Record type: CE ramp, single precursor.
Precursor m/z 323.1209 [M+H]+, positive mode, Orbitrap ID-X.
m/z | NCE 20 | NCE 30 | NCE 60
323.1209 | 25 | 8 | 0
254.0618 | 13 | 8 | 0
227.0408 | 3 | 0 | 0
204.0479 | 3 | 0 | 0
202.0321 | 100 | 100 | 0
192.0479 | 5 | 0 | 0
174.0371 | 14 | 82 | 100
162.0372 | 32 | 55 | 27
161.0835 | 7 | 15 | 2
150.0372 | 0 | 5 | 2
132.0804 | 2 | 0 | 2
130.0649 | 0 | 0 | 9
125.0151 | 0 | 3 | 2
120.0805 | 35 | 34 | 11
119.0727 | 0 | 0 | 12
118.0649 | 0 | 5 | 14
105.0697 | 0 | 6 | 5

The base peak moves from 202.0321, C11H8NOS+, at the lowest energy to 174.0371, C10H8NS+, at the highest.
1. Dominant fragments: 202.0321 C11H8NOS+; 174.0371 C10H8NS+; 162.0372 C9H8NS+; 161.0835 C10H11NO+; 120.0805 C8H10N+; 119.0727 C8H9N+; 118.0649 C8H8N+
2. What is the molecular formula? C19H18N2OS
3. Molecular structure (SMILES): C1CN(C(=O)CSc2cn(C)c3ccccc23)c2ccccc21
